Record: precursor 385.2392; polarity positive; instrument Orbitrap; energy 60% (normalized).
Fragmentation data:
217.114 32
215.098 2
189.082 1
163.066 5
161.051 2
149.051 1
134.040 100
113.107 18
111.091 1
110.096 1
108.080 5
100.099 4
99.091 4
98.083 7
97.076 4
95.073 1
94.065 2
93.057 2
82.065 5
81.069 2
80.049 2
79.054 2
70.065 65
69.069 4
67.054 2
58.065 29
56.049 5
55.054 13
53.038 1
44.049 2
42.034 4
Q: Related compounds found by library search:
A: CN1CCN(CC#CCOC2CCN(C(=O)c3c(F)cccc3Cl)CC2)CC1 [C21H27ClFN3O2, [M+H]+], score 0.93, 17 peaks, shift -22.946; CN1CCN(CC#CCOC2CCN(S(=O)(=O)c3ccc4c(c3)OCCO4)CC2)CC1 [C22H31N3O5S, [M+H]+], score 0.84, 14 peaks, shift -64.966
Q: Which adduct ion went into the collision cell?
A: [M+H]+
Q: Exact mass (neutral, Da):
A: 384.2325
Q: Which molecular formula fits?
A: C22H29FN4O
Q: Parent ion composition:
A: C22H30FN4O+
Q: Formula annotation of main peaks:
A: 217.114 C13H14FN2+; 134.040 C8H5FN+; 70.065 C4H8N+
Q: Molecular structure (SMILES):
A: CN1CCN(CC#CCOC2CCN(Cc3ccc(C#N)cc3F)CC2)CC1
